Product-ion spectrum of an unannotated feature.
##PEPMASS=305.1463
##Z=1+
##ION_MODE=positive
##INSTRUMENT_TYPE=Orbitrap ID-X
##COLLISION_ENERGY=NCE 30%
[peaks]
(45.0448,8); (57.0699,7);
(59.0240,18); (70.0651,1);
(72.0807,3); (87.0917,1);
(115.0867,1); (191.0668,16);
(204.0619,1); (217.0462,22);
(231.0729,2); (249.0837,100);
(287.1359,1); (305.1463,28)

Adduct [M+H]+ -> M = 305.1463 - 1.0073 = 304.1390 Da
Candidate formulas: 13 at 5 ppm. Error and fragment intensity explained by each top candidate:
C12H24N4OS2 -0.4 ppm, 100%
C17H18F2N2O +1.0 ppm, 100%
C11H20N4O6 +2.4 ppm, 100%
Equal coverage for C17H18F2N2O and C11H20N4O6 in the MS/MS; the formula we report is C17H18F2N2O (+1.0 ppm, RDBE 9).
Key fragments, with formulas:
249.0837 C13H11F2N2O+, loss of butene (C4H8)
217.0462 C13H7F2O+, loss of C4H12N2
191.0668 C12H9F2+, loss of C5H10N2O
59.0240 CH3N2O+, loss of C16H16F2
57.0699 C4H9+, loss of C13H10F2N2O; butyl cation
45.0448 CH5N2+, loss of C16H14F2O
Suggested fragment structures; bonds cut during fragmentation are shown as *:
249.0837 *NNC(=O)c1ccc(-c2cccc(F)c2F)cc1
217.0462 *C(=O)c1ccc(-c2cccc(F)c2F)cc1
191.0668 *c1ccc(-c2cccc(F)c2F)cc1
59.0240 *NNC(*)=O
Verdict: CCCCNNC(=O)c1ccc(-c2cccc(F)c2F)cc1 (formula C17H18F2N2O).
